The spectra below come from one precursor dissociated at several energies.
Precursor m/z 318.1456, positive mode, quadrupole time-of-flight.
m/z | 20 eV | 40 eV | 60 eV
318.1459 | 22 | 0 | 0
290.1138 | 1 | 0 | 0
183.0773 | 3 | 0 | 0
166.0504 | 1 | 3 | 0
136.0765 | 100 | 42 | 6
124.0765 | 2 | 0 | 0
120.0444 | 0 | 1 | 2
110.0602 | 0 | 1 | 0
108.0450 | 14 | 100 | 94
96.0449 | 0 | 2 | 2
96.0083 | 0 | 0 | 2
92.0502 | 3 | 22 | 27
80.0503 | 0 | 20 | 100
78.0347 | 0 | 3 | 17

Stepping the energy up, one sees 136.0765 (C8H10NO+) lose its lead to 80.0503 (C5H6N+).
{"adduct": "[M+H]+", "fragments": "136.0765 C8H10NO+, 108.0450 C6H6NO+, 92.0502 C6H6N+, 80.0503 C5H6N+, 78.0347 C5H4N+", "formula": "C16H19N3O4", "smiles": "CCOc1ncccc1CNC(=O)c1ncoc1C1CCCO1"}
